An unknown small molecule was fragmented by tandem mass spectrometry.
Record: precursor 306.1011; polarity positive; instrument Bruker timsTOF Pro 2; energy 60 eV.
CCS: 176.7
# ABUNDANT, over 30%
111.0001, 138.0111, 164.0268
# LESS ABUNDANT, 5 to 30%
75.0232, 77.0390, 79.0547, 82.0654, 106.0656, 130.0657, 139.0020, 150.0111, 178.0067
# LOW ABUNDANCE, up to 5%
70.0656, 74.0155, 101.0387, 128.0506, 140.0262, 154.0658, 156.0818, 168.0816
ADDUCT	[M+H]+
PRECURSOR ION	C15H17ClN3O2+
FRAGMENTS	164.0268 C9H7ClN+; 150.0111 C8H5ClN+; 130.0657 C9H8N+; 111.0001 C6H4Cl+; 82.0654 C5H8N+; 79.0547 C6H7+; 77.0390 C6H5+; 75.0232 C6H3+
FORMULA	C15H16ClN3O2
SMILES	NC(=O)C1CCCN1Cc1cc(-c2ccc(Cl)cc2)no1
